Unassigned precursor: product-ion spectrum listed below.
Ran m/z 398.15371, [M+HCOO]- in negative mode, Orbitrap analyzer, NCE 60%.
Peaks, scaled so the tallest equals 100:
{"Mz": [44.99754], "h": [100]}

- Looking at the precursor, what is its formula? C18H22F2N3O5-
- Molecular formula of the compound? C17H21F2N3O3
- Propose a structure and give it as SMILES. O=C(NC1CC1)C1CCCN(C(=O)c2cccc(OCC(F)F)n2)C1
